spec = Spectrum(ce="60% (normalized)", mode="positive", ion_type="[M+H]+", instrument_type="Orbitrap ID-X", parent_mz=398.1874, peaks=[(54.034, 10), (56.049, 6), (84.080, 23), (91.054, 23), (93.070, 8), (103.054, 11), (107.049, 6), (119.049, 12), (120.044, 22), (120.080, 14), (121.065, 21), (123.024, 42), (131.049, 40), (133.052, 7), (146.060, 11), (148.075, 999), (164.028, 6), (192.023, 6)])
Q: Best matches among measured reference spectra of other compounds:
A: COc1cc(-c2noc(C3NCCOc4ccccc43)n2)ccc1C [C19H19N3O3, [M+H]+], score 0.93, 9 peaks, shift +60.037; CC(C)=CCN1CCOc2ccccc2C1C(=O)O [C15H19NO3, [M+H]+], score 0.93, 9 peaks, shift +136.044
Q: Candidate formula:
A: C22H24FN3O3
Q: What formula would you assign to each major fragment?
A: 148.075 C9H10NO+, 131.049 C9H7O+, 123.024 C7H4FO+
Q: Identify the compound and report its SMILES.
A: O=C(NC1CCN(C(=O)C2NCCOc3ccccc32)CC1)c1ccc(F)cc1
